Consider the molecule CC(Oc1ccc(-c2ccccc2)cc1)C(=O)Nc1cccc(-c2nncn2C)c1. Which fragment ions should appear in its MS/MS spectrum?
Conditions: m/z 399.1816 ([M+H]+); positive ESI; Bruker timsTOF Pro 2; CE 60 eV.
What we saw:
229.1088/1.00 <C12H13N4O+>
174.0908/0.66
147.0797/0.28
214.0853/0.21
173.0828/0.17 <C9H9N4+>
186.1020/0.16
201.1138/0.16 <C11H13N4+>
146.0721/0.11 <C8H8N3+>
201.0777/0.06 <C10H9N4O+>
159.0803/0.05
158.0717/0.04 <C9H8N3+>
